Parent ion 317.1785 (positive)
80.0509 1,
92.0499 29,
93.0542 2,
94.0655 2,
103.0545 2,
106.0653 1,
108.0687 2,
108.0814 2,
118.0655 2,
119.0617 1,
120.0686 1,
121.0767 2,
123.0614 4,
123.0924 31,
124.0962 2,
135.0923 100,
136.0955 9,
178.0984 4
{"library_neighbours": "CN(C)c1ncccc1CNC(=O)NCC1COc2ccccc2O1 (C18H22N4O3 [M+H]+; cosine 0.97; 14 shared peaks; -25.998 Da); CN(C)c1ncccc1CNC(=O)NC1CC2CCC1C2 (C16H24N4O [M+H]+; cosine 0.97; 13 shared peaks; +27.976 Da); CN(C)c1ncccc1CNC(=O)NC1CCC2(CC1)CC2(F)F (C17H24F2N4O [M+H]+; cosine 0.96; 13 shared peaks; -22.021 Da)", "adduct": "[M+H]+", "formula": "C17H21FN4O", "smiles": "CC(NC(=O)NCc1cccnc1N(C)C)c1ccc(F)cc1", "instrument": "Bruker timsTOF Pro 2", "collision_energy": "40 eV"}
